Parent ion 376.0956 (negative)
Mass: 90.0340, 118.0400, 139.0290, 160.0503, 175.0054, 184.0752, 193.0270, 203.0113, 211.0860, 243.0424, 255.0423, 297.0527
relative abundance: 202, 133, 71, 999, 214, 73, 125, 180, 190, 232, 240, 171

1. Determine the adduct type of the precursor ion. [M-H]-
2. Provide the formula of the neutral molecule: C20H16ClN5O
3. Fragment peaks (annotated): 255.0423 C13H8ClN4-, 243.0424 C12H8ClN4-, 203.0113 C9H4ClN4-, 160.0503 C8H6N3O-, 90.0340 C6H4N-
4. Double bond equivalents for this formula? 15
5. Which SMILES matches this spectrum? O=C1CCCC2=C1C(c1ccccc1Cl)N1NC(c3ccncc3)=NC1=N2
6. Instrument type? Orbitrap ID-X
7. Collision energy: 60% (normalized)
